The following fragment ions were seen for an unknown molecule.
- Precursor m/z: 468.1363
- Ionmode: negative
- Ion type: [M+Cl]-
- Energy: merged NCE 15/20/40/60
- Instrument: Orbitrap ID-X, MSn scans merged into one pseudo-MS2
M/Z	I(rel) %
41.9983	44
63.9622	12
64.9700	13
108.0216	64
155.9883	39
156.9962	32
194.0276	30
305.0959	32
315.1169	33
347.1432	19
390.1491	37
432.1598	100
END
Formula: C21H27N3O5S
Name: N-[4-(3-{[2-(CYCLOHEX-1-EN-1-YL)ETHYL]SULFAMOYL}-4-METHOXYPHENYL)-3-METHYL-1,2-OXAZOL-5-YL]ACETAMIDE
Smiles: COc1ccc(-c2c(C)noc2NC(C)=O)cc1S(=O)(=O)NCCC1=CCCCC1
